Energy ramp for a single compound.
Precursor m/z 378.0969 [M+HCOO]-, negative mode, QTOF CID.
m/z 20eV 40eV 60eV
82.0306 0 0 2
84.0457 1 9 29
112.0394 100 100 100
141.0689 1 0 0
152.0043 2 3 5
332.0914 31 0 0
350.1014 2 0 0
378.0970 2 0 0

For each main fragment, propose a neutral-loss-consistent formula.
332.0914 C15H15ClN5O2-; 84.0457 C4H6NO-
State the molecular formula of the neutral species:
C15H16ClN5O2
Output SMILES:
CNC(=O)C1CC(=O)N(C2CN(c3nccc(C#N)c3Cl)C2)C1
